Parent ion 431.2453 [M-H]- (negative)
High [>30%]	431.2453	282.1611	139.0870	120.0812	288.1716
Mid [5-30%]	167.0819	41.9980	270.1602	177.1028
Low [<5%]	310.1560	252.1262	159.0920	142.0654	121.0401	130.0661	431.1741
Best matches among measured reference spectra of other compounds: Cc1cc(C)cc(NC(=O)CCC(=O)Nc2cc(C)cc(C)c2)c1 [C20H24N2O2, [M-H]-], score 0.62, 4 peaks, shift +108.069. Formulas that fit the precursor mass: C26H32N4O2 (+0.1 ppm), C15H37FN6O5S (-1.0 ppm), C20H38Cl2N6 (-2.1 ppm), C23H33FN4O3 (-2.5 ppm), C15H34F2N6O6 (+4.1 ppm); 44 CHNOPSFCl formulas within 5 ppm. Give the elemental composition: C26H32N4O2. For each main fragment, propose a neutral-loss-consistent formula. 288.1716 C16H22N3O2-; 282.1611 C17H20N3O-; 270.1602 C16H20N3O-; 177.1028 C10H13N2O-; 167.0819 C8H11N2O2-; 139.0870 C7H11N2O-; 120.0812 C8H10N-; 41.9980 CNO-. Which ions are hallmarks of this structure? 41.9980 = cyanate. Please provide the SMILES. C(Cc1c[nH]c2ccccc12)NC(=O)C1CCN(CC(=O)Nc2cc(C)cc(C)c2)CC1. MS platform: Orbitrap ID-X. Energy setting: stepped or merged NCE 20/45/60.
